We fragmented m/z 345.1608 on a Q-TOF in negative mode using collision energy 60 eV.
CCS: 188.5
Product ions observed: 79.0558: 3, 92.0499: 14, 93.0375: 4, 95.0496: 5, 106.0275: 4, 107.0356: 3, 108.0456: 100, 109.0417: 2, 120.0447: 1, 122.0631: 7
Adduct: [M-H]-
Neutral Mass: 346.1681
Precursor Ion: C22H21N2O2-
Fragments: 122.0631 C7H8NO-, 108.0456 C6H6NO-, 92.0499 C6H6N-
Formula: C22H22N2O2
Rdbe: 13
Groups: amide, benzene ring, pyridine
Smiles: Cc1ccn(CC(=O)NC(C)(c2ccccc2)c2ccccc2)c(=O)c1
